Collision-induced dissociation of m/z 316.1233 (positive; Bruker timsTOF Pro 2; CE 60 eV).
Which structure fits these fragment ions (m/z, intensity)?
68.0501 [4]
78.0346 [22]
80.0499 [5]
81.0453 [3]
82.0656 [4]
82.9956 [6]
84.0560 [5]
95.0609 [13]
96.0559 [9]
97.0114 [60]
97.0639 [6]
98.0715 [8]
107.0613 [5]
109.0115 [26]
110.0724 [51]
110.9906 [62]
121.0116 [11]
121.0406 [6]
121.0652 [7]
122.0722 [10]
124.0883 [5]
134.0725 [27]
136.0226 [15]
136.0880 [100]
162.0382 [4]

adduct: [M+H]+
formula: C15H17N5OS
smiles: n12nc(C)nc1CCC(NCc1cc(-c3cccs3)on1)C2
